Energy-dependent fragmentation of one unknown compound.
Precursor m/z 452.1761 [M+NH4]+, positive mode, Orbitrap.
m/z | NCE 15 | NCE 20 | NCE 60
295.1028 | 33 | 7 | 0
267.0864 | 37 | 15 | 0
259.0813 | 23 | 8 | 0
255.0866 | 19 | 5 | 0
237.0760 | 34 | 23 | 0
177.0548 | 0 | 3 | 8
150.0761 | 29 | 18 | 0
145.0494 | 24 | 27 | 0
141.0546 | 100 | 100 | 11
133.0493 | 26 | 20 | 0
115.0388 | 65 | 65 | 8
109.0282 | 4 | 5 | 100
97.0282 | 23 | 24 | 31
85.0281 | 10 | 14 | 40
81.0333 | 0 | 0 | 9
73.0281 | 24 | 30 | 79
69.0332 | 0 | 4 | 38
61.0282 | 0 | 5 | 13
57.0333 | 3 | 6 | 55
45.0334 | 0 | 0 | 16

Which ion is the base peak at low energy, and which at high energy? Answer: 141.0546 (C7H9O3+) and 109.0282 (C6H5O2+), respectively.
1. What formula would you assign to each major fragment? 295.1028 C11H19O9+, 267.0864 C13H15O6+, 259.0813 C11H15O7+, 255.0866 C12H15O6+, 237.0760 C12H13O5+, 145.0494 C6H9O4+, 141.0546 C7H9O3+, 133.0493 C5H9O4+
2. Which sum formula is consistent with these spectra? C18H26O12
3. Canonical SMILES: COc1cc(OC2OC(COC3OCC(O)C(O)C3O)C(O)C(O)C2O)ccc1O
4. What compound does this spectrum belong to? 2-(4-Hydroxy-3-methoxyphenoxy)-6-[(3,4,5-trihydroxyoxan-2-yl)oxymethyl]oxane-3,4,5-triol
5. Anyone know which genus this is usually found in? Atractylodes
